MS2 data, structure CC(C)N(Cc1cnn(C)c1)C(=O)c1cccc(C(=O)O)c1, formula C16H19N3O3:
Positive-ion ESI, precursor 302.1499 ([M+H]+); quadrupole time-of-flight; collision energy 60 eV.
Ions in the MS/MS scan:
+++, >30%: 95.061 [C5H7N2+] / 121.029 [C7H5O2+] | ++, 5-30%: 105.034 [C7H5O+] / 149.026 / 109.040 / 77.040 [C6H5+] / 133.029 [C8H5O2+] / 148.040 [C8H6NO2+]
